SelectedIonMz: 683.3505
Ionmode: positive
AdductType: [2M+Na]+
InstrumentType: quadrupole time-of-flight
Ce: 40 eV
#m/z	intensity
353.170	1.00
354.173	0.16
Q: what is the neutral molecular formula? C16H22N6O2
